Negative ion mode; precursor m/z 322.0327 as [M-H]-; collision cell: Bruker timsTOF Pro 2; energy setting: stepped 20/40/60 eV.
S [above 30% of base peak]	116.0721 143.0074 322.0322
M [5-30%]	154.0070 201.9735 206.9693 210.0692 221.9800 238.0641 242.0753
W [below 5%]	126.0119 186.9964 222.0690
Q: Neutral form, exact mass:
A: 323.0394
Q: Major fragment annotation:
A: 206.9693 C7H5ClFO2S-; 143.0074 C7H5ClF-; 116.0721 C5H10NO2-
Q: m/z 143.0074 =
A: C7H5ClF-
Q: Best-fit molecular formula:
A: C12H15ClFNO4S
Q: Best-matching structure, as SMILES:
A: CC(C)C(NS(=O)(=O)Cc1cc(Cl)ccc1F)C(=O)O
